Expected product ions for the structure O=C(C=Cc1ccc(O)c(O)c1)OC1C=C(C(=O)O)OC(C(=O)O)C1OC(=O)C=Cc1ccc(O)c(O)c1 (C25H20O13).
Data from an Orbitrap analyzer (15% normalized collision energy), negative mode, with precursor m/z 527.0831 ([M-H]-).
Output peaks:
ms2:
  365.049: 100  # C16H13O10-
  203.019: 28  # C7H7O7-
  185.009: 9  # C7H5O6-
  179.035: 4  # C9H7O4-
